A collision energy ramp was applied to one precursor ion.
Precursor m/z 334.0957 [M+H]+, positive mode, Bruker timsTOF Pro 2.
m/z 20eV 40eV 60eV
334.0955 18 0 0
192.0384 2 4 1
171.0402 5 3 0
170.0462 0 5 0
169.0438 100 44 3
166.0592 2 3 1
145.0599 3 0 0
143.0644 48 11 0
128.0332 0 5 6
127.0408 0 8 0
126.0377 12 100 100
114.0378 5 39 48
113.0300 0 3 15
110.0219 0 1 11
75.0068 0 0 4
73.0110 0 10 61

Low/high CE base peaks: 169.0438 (C7H9N2OS+) / 126.0377 (C6H8NS+).
Question: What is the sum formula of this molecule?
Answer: C12H14F3N5OS
Question: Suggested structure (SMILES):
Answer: Cc1cnc(CCNC(=O)Nc2cnn(CC(F)(F)F)c2)s1
Question: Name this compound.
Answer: 3-[2-(5-methyl-1,3-thiazol-2-yl)ethyl]-1-[1-(2,2,2-trifluoroethyl)-1H-pyrazol-4-yl]urea
